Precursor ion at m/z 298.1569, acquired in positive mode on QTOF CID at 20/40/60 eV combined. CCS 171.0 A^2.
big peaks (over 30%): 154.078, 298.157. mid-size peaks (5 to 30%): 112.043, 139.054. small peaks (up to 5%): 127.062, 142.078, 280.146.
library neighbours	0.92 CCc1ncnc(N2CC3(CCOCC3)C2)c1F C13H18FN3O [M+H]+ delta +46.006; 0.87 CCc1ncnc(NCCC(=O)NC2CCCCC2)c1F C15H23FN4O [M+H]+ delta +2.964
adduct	[M+H]+
neutral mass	297.1489
formula	C14H20FN3O3
smiles	c1(F)c(CC)ncnc1NCC(C(=O)O)C1CCOCC1
